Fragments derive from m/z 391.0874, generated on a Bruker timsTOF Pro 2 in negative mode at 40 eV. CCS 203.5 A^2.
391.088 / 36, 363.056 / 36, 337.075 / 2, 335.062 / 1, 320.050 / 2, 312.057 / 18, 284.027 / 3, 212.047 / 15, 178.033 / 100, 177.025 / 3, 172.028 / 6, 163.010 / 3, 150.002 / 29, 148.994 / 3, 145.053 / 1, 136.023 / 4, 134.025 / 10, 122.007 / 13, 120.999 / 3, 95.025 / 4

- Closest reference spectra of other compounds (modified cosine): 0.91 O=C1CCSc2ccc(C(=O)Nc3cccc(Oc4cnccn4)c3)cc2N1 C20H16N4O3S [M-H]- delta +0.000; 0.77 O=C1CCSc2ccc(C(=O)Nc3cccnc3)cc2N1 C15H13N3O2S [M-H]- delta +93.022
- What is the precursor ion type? [M-H]-
- Molecular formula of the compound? C20H16N4O3S
- What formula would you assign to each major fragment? 363.056 C18H11N4O3S-, 212.047 C11H6N3O2-, 178.033 C9H8NOS-, 150.002 C7H4NOS-, 122.007 C6H4NS-
- Canonical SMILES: c1cc(Oc2cnccn2)ccc1NC(=O)c1ccc2c(c1)NC(=O)CCS2
- Proper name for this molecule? 4-oxo-N-[4-(pyrazin-2-yloxy)phenyl]-2,3,4,5-tetrahydro-1,5-benzothiazepine-7-carboxamide
